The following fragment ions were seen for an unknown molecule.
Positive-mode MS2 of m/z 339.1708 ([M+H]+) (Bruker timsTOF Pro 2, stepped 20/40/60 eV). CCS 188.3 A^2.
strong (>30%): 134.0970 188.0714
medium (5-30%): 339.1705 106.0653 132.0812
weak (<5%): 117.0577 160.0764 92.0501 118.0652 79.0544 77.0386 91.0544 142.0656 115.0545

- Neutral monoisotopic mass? 338.1630
- Determine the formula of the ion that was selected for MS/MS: C20H23N2O3+
- Which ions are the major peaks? 188.0714 C11H10NO2+; 134.0970 C9H12N+; 132.0812 C9H10N+; 117.0577 C8H7N+; 106.0653 C7H8N+
- What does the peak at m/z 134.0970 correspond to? C9H12N+
- Single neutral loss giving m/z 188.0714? C9H13NO
- Key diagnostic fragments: 91.0544 = benzyl/tropylium, 77.0386 = phenyl
- What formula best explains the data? C20H22N2O3
- Rings/DBs: 11
- Which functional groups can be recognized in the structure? ester; lactam; benzene ring; pyridine
- Structure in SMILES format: Cc1cccc(CCCOC(=O)c2ccc3c(c2)CCC(=O)N3C)n1
